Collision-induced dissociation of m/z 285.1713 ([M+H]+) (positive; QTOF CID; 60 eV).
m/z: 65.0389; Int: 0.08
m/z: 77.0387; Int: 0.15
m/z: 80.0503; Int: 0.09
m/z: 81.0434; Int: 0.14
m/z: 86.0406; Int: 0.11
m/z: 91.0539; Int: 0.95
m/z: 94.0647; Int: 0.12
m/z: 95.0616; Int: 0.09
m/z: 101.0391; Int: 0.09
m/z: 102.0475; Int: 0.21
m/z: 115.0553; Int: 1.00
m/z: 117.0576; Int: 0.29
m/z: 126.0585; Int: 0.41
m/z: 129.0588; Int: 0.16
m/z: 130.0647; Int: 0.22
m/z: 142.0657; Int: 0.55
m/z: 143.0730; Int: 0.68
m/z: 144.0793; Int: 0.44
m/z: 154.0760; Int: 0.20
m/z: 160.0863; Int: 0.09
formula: C16H20N4O
fragments: 94.0647 C6H8N+; 91.0539 C7H7+; 77.0387 C6H5+
groups: alcohol, tertiary amine, benzene ring, pyrrolidine
smiles: Cc1ccccc1-n1cc(CN2CC(O)C3(CC3)C2)nn1
